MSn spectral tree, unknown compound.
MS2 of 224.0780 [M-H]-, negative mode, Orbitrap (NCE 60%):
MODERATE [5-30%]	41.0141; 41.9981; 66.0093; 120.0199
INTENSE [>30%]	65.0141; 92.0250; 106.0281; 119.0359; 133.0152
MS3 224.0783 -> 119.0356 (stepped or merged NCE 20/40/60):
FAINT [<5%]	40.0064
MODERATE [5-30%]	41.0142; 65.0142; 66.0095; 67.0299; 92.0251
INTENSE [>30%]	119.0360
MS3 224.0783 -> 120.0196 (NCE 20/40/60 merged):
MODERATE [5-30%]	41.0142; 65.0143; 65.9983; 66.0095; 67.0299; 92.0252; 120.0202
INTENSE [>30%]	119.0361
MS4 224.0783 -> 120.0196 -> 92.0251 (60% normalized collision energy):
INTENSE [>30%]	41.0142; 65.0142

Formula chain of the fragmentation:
C8H10N5O3- -(C3H7NO3)-> C5H3N4-
C8H10N5O3- -(C3H8N2O2)-> C5H2N3O- -(CO)-> C4H2N3-
1. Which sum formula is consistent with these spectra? C8H11N5O3
2. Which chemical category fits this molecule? Organoheterocyclic compounds > Imidazopyrimidines > Purines and purine derivatives
3. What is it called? acyclovir
4. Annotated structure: Nc1nc(=O)c2ncn(COCCO)c2[nH]1
